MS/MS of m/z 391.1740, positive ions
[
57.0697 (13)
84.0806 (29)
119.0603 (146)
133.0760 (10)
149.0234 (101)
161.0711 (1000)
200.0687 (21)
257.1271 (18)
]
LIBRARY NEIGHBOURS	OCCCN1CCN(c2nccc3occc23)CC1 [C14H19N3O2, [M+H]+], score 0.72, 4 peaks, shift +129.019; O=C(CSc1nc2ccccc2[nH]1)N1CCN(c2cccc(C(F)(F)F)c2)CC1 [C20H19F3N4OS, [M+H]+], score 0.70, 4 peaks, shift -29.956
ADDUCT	[M+H]+
NEUTRAL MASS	390.1667
CANDIDATE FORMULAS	C20H21F3N4O (-0.1 ppm), C16H26F4O6 (+0.4 ppm), C21H26O7 (-2.9 ppm), C14H32ClN2O6P (-4.9 ppm); 55 CHNOPSFCl formulas within 5 ppm
FORMULA	C20H21F3N4O
CLASS	Piperazines
SMILES	O=c1[nH]c2ccccc2n1CCN1CCN(c2cccc(C(F)(F)F)c2)CC1
NAME	Flibanserin
INSTRUMENT	Orbitrap ID-X
COLLISION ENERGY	NCE 45%
